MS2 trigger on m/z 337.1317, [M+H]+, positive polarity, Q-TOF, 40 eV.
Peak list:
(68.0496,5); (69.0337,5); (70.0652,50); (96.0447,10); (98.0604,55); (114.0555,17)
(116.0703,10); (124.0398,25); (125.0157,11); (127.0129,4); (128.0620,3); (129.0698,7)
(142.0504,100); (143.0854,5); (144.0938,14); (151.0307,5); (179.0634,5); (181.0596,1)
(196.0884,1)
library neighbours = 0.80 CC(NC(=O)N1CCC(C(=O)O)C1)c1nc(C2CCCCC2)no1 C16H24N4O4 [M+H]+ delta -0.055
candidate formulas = C17H21ClN2O3 (+1.1 ppm), C20H17FN2O2 (-8.9 ppm), C12H19ClF2N6O (-9.7 ppm); 65 CHNOPSFCl formulas within 10 ppm
formula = C17H21ClN2O3
fragments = 144.0938 C11H12+; 142.0504 C6H8NO3+; 125.0157 C7H6Cl+; 124.0398 C6H6NO2+; 114.0555 C5H8NO2+; 98.0604 C5H8NO+; 96.0447 C5H6NO+; 70.0652 C4H8N+
groups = carboxylic acid, urea, benzene ring, pyrrolidine, aryl chloride
smiles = O=C(O)C1CCN(C(=O)NCC(c2ccc(Cl)cc2)C2CC2)C1
